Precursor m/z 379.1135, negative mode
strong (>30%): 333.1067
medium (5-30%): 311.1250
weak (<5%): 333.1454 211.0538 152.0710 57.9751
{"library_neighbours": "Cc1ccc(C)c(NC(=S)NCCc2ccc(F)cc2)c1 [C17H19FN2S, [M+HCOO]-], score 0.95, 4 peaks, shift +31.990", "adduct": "[M+HCOO]-", "neutral_mass": "334.1151", "candidate_formulas": "C17H19FN2O2S (+0.5 ppm), C18H23O2PS (-1.0 ppm), C16H21ClF2O3 (+1.7 ppm), C16H24ClFO2S (-5.0 ppm); 36 CHNOPSFCl formulas within 5 ppm", "formula": "C17H19FN2O2S", "name": "1-(3,5-dimethoxyphenyl)-3-[2-(4-fluorophenyl)ethyl]thiourea", "smiles": "COc1cc(NC(=S)NCCc2ccc(F)cc2)cc(OC)c1", "instrument": "Orbitrap ID-X", "collision_energy": "NCE 15"}
